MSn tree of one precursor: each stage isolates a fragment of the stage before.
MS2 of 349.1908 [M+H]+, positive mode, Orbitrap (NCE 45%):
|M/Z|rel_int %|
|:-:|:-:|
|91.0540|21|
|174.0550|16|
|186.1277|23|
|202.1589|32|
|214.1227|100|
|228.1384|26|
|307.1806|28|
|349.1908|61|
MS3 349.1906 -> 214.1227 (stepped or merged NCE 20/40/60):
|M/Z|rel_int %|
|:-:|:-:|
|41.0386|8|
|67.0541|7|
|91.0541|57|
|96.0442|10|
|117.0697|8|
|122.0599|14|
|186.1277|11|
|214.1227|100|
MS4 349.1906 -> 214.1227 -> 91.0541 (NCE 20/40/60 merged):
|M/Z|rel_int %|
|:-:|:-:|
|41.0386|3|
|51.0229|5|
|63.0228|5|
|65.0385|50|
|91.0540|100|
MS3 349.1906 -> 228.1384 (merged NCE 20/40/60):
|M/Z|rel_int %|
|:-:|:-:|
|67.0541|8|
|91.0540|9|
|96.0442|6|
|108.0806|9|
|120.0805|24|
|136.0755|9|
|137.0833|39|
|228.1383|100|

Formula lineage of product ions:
C22H25N2O2+ -(C8H9NO)-> C14H16NO+ -(C7H9NO)-> C7H7+
C22H25N2O2+ -(C7H7NO)-> C15H18NO+
{"formula": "C22H24N2O2", "smiles": "O=C1CC(N2CCC(Cc3ccccc3)CC2)C(=O)N1c1ccccc1"}
